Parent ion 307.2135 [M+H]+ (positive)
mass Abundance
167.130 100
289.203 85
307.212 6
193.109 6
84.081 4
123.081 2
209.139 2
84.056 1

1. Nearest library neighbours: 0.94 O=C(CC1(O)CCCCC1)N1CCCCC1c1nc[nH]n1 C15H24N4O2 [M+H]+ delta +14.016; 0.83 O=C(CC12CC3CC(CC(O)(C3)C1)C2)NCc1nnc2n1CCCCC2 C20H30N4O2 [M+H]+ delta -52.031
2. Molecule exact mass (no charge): 306.2056
3. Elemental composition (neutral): C16H26N4O2
4. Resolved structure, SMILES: Cc1nc(C2CCCCN2C(=O)CC2(O)CCCCC2)n[nH]1
5. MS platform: Bruker timsTOF Pro 2
6. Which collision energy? 20 eV
7. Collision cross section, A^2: 174.0
